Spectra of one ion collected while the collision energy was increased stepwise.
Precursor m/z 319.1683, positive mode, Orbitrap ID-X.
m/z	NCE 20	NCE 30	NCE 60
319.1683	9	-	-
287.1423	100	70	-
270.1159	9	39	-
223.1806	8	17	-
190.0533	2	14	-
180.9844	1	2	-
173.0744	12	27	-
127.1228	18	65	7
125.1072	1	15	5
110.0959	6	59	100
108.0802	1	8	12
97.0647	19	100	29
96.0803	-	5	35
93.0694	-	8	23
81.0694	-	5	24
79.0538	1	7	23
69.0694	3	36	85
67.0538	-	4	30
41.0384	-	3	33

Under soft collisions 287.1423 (C13H23N2O3S+) leads; under hard collisions 110.0959 (C7H12N+) leads.
1. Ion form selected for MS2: [M+H]+
2. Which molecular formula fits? C14H26N2O4S
3. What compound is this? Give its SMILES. COC1(CS(=O)(=O)N2CC3CCCC3(N)C2)CCOCC1
